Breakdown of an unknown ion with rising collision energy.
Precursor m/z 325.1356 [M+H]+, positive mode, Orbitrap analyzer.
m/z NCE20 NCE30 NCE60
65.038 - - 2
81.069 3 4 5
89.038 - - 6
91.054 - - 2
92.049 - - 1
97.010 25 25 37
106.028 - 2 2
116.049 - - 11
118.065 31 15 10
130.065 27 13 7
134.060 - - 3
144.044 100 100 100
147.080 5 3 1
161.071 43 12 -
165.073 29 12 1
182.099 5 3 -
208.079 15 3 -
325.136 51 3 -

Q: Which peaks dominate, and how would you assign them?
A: 208.079 C11H14NOS+; 165.073 C10H13S+; 161.071 C9H9N2O+; 144.044 C9H6NO+; 118.065 C8H8N+; 116.049 C8H6N+; 97.010 C5H5S+
Q: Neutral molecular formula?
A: C19H20N2OS
Q: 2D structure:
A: O=C(NCC1(c2ccsc2)CCCC1)c1cc2ccccc2[nH]1
